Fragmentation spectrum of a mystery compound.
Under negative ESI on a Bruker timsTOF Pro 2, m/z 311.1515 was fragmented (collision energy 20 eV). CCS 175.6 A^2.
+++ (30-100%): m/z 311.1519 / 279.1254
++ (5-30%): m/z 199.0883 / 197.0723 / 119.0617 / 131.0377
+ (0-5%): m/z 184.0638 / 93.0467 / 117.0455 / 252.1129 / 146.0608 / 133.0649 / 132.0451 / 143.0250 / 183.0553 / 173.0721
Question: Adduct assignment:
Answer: [M-H]-
Question: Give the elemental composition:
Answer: C17H20N4O2
Question: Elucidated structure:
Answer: COc1cc(CN2CC(OC)CC2c2ncc[nH]2)ccc1C#N
Question: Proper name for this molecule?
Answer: 4-{[(4R)-2-(1H-imidazol-2-yl)-4-methoxypyrrolidin-1-yl]methyl}-2-methoxybenzonitrile
